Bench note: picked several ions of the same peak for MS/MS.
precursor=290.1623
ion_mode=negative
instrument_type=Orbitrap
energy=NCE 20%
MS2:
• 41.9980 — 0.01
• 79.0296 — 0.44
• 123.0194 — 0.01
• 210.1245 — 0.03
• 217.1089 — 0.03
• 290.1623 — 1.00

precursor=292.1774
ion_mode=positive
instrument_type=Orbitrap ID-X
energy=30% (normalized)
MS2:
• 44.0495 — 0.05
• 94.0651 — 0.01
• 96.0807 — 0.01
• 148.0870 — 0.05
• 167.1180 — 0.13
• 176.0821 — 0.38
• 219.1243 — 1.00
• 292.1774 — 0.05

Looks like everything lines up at 291.1696 from 290.1623 as [M-H]-, 291.1701 from 292.1774 as [M+H]+ neutral.
Formula	C14H21N5O2
Fragments	from the [M-H]- precursor, 79.0296 C4H3N2-
Smiles	CN(C)C(=O)CN1CCC(NC(=O)c2ccnnc2)CC1
